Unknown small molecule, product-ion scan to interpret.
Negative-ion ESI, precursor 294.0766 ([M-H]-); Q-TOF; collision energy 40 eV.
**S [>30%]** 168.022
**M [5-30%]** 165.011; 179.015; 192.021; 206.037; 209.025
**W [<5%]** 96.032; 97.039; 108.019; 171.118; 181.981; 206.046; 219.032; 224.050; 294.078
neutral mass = 295.0836
precursor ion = C12H13ClN5O2-
fragments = 206.046 C11H4N5-; 168.022 C8H7ClNO-; 165.011 C9H6ClO-
formula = C12H14ClN5O2
rdbe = 8
groups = amide, methoxy, benzene ring, aryl chloride
smiles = COCC(NC(=O)c1ccc(C)c(Cl)c1)c1nnn[nH]1
